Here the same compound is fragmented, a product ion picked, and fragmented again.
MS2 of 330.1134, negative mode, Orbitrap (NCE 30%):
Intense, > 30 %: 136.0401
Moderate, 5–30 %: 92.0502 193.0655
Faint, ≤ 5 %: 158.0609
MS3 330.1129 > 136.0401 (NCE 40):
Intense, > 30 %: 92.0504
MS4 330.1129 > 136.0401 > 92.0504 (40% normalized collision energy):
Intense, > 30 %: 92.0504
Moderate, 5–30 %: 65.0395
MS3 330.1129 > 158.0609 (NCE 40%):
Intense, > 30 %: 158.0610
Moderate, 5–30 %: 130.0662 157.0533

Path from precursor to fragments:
C21H16NO3- -(C14H10O)-> C7H6NO2- -(CO2)-> C6H6N-
C21H16NO3- -(C11H8O2)-> C10H8NO-
{"adduct": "[M-H]-", "formula": "C21H17NO3", "class": "Benzenoids > Benzene and substituted derivatives > Benzoic acids and derivatives", "smiles": "c1ccc(C(=O)O)c(NC(=O)C=C(C)c2ccc3ccccc3c2)c1"}
